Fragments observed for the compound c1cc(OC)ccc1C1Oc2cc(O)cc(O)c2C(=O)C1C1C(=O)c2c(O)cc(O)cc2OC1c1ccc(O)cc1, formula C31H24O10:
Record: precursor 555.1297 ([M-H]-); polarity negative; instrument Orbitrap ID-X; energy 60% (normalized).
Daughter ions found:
+++ [>30%]: 57.0342 [C3H5O-] 125.0242 [C6H5O3-] | ++ [5-30%]: 65.0029 [C4HO-] 83.0135 [C4H3O2-] 107.0136 [C6H3O2-] 151.0035 [C7H3O4-] 277.0496 [C17H9O4-] 308.0317 [C17H8O6-]
